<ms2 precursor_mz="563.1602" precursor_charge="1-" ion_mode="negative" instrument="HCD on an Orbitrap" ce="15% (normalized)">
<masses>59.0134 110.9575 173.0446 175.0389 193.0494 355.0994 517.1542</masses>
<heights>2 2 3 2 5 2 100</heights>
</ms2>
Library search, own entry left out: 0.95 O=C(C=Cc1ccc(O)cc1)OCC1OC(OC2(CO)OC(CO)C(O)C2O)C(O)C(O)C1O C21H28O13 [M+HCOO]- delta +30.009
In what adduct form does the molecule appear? [M+HCOO]-
Candidate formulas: C13H29F3N6O10S (+0.4 ppm), C18H32ClFN4O8S (+1.3 ppm), C22H30O14 (-3.0 ppm), C24H33ClFO7P (-3.2 ppm); 250 CHNOPSFCl formulas within 5 ppm
Predicted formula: C22H30O14
Assign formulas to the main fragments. 517.1542 C22H29O14-, 193.0494 C10H9O4-
What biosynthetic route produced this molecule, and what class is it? Shikimates and Phenylpropanoids > Phenylpropanoids (C6-C3) > Cinnamic acids and derivatives
Structure, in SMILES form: C1(CO)OC(CO)(OC2OC(COC(=O)C=Cc3ccc(O)c(OC)c3)C(O)C(O)C2O)C(O)C1O
What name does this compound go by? Arillatose B
Reported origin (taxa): Beta vulgaris
